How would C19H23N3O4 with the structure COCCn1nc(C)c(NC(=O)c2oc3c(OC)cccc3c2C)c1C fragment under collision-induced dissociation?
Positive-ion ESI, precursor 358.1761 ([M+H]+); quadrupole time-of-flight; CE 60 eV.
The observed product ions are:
77.0398 (122), 90.0471 (99), 91.0551 (153), 103.0550 (441), 105.0706 (94), 118.0422 (272), 119.0507 (167), 133.0656 (618), 146.0371 (105), 147.0453 (71), 148.0519 (109), 161.0603 (99), 174.0318 (230), 175.0395 (744), 189.0554 (999), 255.0766 (54)
